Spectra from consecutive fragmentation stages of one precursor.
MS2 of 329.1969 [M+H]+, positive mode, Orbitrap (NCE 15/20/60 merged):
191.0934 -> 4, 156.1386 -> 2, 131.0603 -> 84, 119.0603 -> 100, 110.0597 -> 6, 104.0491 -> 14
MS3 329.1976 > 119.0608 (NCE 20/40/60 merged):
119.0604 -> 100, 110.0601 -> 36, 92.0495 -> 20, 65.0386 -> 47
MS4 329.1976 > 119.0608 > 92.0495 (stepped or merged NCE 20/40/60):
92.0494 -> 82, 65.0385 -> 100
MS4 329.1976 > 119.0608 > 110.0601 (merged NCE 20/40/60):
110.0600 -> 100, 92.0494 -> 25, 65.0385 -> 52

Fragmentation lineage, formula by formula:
C18H25N4O2+ -(C11H18N2O2)-> C7H7N2+ -(CHN)-> C6H6N+
1. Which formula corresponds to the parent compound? C18H24N4O2
2. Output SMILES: O=C(NCc1cnn2ccccc12)NC1CCOC2(CCCC2)C1
